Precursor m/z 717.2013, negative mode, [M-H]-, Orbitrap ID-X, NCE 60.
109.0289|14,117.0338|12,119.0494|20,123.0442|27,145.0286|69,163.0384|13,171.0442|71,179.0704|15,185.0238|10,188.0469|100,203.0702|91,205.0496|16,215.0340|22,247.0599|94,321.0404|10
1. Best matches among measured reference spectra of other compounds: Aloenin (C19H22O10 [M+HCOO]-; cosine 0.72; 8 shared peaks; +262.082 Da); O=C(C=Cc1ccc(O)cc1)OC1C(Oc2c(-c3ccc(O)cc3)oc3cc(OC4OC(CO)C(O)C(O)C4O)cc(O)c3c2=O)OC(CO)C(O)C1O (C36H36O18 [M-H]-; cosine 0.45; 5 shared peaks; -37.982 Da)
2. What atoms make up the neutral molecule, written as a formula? C34H38O17
3. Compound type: Organic oxygen compounds / Organooxygen compounds
4. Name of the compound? Aloenin B
5. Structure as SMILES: COc1cc(-c2c(C)cc(OC3OC(CO)C(O)C(O)C3O)cc2OC2OC(CO)C(O)C(O)C2OC(=O)C=Cc2ccc(O)cc2)oc(=O)c1
6. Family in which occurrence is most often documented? Asphodelaceae
